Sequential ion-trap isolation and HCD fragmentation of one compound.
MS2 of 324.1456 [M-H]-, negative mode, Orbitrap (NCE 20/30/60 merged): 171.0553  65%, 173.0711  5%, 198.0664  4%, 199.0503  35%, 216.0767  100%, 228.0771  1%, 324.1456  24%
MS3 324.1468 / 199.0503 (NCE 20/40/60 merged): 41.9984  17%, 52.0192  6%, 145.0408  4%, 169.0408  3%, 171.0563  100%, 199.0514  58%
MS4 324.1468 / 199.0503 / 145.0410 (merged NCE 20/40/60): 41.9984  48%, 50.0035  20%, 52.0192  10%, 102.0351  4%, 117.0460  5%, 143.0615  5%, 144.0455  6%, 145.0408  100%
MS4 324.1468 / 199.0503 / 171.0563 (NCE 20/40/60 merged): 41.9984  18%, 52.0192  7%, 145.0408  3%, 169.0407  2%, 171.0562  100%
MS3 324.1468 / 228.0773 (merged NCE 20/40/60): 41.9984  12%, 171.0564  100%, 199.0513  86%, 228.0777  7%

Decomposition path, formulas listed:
C17H18N5O2-, minus C6H11N3 gives C11H7N2O2-, minus C3H2O gives C8H5N2O-
C17H18N5O2-, minus C6H11N3 gives C11H7N2O2-, minus CO gives C10H7N2O-
C17H18N5O2-, minus C5H8N2 gives C12H10N3O2-
{"formula": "C17H19N5O2", "smiles": "Cc1n[nH]c(C)c1CNC(=O)CCc1nc(=O)c2ccccc2[nH]1"}
